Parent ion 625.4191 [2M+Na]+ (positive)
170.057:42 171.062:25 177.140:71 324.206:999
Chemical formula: C18H27N3O
Sum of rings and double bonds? 7
Tentative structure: C=C(C)CN1CCC(NC(=O)NC(C)c2ccccc2)CC1
Instrument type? Bruker timsTOF Pro 2
Collision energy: 40 eV
Collision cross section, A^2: 261.6
